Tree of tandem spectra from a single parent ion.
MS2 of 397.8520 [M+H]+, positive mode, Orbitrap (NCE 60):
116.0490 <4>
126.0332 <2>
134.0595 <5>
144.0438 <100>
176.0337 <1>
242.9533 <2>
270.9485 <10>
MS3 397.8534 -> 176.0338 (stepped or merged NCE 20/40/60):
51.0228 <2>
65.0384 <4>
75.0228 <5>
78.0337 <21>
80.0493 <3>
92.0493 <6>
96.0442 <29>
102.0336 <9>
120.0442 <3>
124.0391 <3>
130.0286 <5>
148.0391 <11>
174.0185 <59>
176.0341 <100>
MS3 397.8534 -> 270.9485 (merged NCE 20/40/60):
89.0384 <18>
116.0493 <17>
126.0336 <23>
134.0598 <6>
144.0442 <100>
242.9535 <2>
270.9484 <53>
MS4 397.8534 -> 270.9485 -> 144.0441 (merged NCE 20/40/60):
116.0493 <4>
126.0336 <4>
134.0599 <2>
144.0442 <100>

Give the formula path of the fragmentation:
C9H6I2NO+ -(I)-> C9H6INO+ -(I)-> C9H6NO+
Q: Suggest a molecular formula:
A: C9H5I2NO
Q: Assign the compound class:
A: Organoheterocyclic compounds > Quinolines and derivatives > Haloquinolines
Q: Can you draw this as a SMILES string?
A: c12cccnc1c(O)c(I)cc2I
Q: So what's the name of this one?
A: iodoquinol
